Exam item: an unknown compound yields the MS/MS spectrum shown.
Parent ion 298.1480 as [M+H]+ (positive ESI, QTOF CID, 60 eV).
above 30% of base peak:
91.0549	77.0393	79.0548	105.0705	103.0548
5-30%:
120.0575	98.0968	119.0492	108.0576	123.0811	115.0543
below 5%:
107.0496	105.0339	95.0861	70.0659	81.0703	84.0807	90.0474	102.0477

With [M+H]+ as the ion type, we get M = 298.1480 - 1.0073 = 297.1407.
Formula: C15H23NO3S, +2.9 ppm, RDBE 5 (one of 19 candidates at 10 ppm).
Top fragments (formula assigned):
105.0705 C8H9+, loss of C7H15NO3S
103.0548 C8H7+, loss of C7H17NO3S
91.0549 C7H7+, loss of C8H17NO3S
79.0548 C6H7+, loss of C9H17NO3S
77.0393 C6H5+, loss of C9H19NO3S; phenyl
Match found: C15H23NO3S / COc1cc(C)c(C)cc1S(=O)(=O)N1CCCCCC1
